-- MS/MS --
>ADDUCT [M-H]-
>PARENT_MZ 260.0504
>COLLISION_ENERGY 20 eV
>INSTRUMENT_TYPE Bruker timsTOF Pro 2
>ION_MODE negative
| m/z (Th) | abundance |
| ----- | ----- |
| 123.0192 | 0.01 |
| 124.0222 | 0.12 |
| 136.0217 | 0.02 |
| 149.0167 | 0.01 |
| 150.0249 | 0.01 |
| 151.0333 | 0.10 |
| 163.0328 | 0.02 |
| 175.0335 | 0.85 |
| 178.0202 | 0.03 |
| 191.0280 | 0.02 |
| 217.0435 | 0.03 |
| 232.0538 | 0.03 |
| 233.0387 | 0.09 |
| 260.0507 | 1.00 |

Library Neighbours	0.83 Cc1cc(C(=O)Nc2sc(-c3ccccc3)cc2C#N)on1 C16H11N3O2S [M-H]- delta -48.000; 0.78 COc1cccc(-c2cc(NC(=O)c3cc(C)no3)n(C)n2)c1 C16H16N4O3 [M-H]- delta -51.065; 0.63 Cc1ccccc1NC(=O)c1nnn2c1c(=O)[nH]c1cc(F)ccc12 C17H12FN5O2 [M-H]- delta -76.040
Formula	C12H11N3O2S
Neutral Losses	CHN (hydrogen cyanide) to 233.0387
Rdbe	9
Smiles	Cc1cc(C(=O)Nc2sc(C)c(C)c2C#N)on1
